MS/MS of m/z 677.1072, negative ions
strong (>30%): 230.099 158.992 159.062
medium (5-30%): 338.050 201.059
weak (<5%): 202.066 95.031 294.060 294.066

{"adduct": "[2M-H]-", "neutral_mass": "339.0577", "formula": "C15H14FNO5S", "fragments": "338.050 C15H13FNO5S-, 294.060 C14H13FNO3S-, 158.992 C6H4FO2S-, 95.031 C6H4F-", "smiles": "CCN(c1cccc(O)c1)S(=O)(=O)c1cc(F)cc(C(=O)O)c1", "instrument": "Bruker timsTOF Pro 2", "collision_energy": "60 eV", "ccs": "237.8"}
